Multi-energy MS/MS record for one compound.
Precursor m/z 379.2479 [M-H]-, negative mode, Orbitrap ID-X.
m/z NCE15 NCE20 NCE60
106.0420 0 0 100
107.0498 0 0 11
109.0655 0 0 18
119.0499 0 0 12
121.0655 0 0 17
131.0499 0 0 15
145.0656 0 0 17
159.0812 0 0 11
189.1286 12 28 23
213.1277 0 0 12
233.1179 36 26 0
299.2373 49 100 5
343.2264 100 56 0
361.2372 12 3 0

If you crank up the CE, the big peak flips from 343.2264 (C22H31O3-) to 106.0420 (C7H6O-).
Main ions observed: 361.2372 C22H33O4-; 343.2264 C22H31O3-; 299.2373 C21H31O-; 233.1179 C14H17O3-; 213.1277 C15H17O-; 189.1286 C13H17O-; 159.0812 C11H11O-; 145.0656 C10H9O-
What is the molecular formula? C22H36O5
Connectivity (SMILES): CCCCC(C)CC(O)C=CC1C(O)CC(=O)C1CCCCC=CC(=O)O
Can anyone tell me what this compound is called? Limaprost
